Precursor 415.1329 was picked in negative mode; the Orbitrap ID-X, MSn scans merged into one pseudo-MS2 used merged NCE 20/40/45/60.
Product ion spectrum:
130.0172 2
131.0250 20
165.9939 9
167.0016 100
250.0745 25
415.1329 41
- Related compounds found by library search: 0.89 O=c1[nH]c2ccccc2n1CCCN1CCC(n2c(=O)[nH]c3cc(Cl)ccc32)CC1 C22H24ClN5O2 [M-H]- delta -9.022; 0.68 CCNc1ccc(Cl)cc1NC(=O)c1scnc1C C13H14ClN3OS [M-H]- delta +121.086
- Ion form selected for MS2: [M-H]-
- Anyone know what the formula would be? C21H22ClFN4O2
- What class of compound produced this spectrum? Benzene and substituted derivatives / Benzoic acids and derivatives
- Enter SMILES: Clc1ccc2c(c1)[nH]c(=O)n2C1CCN(CCNC(=O)c2ccc(F)cc2)CC1
- Molecule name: Halopemide
